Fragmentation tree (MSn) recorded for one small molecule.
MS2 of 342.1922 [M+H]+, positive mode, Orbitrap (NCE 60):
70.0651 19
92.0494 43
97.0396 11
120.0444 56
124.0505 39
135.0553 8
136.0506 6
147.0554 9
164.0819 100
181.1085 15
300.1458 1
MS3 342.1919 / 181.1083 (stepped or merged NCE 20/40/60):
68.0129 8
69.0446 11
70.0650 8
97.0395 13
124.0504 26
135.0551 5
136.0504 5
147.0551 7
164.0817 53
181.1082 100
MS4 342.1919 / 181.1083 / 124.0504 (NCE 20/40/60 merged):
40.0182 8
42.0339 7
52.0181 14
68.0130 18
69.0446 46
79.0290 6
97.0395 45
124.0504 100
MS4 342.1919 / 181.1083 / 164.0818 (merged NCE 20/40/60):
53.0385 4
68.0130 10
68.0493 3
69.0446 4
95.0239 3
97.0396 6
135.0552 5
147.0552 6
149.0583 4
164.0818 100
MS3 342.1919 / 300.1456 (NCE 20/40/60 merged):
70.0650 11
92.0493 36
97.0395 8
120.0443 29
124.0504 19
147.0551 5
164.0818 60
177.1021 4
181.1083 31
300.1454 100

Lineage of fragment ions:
C18H24N5O2+, minus C10H11NO gives C8H13N4O+, minus C3H7N gives C5H6N3O+
C18H24N5O2+, minus C10H11NO gives C8H13N4O+, minus H3N gives C8H10N3O+
C18H24N5O2+, minus C3H6 gives C15H18N5O2+
Based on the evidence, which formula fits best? C18H23N5O2. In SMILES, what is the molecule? CCCOc1nccnc1N1CCC(NC(=O)Cc2cccnc2)C1. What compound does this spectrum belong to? N-[1-(3-PROPOXYPYRAZIN-2-YL)PYRROLIDIN-3-YL]-2-(PYRIDIN-3-YL)ACETAMIDE.
